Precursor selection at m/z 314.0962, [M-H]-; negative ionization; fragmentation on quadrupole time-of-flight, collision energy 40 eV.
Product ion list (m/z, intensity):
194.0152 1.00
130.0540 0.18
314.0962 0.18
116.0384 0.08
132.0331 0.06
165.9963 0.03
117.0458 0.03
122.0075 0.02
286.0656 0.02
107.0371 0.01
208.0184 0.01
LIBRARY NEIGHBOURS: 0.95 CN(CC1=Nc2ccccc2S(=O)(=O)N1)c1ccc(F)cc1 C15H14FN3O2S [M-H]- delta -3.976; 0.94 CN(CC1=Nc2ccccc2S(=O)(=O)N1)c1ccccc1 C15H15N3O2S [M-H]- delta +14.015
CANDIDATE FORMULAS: C16H17N3O2S (-2.1 ppm), C10H16F3N3O5 (-2.3 ppm), C9H17N9S2 (-4.3 ppm), C10H23Cl2N5S (-5.2 ppm), C21H14FNO (-7.8 ppm); 48 CHNOPSFCl formulas within 10 ppm
FORMULA: C16H17N3O2S
RDBE: 10
SMILES: CCN(CC1=Nc2ccccc2S(=O)(=O)N1)c1ccccc1
